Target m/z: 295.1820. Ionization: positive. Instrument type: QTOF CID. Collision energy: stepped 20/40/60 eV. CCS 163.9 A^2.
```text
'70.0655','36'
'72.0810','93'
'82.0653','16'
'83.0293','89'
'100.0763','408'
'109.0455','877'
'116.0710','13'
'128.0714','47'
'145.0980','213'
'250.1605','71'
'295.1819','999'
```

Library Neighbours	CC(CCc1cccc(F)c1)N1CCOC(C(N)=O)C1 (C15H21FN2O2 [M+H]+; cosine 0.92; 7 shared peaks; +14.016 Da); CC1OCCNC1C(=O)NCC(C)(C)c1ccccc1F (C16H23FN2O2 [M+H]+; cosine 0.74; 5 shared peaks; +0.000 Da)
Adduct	[M+H]+
Formula	C16H23FN2O2
Neutral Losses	CH3NO (formamide (or NH3 + CO)) to 250.1605
Groups	amide; tertiary amine; benzene ring; morpholine; aryl fluoride
Smiles	CC1CN(C(C)CCc2cccc(F)c2)CC(C(N)=O)O1
